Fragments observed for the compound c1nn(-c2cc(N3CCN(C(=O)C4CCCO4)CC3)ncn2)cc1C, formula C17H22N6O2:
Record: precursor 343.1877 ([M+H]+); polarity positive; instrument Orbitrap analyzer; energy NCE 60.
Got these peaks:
41.0383 (9)
43.0540 (13)
71.0487 (100)
98.0597 (8)
176.0936 (3)
202.1088 (45)
228.1247 (5)
245.1513 (14)
